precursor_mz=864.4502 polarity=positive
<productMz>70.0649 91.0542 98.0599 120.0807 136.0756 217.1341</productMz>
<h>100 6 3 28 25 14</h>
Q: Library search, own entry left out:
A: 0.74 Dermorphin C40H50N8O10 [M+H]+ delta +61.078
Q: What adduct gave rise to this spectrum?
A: [M+H]+
Q: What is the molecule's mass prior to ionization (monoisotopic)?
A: 863.4429
Q: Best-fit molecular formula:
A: C44H61N7O11
Q: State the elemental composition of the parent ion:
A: C44H62N7O11+
Q: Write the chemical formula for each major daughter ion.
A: 136.0756 C8H10NO+, 120.0807 C8H10N+, 70.0649 C4H8N+
Q: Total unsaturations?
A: 18
Q: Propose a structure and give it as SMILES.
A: CCC(C)C(NC(=O)C1CCCN1C(=O)C(CCC(=O)O)NC(=O)C(NC(=O)C(Cc1ccccc1)NC(=O)C1CCCN1C(=O)C(N)Cc1ccc(O)cc1)C(C)C)C(=O)O
Q: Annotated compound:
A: H-Tyr-Pro-Phe-Val-Glu-Pro-Ile-OH
Q: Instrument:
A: Orbitrap ID-X
Q: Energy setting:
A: 60% (normalized)
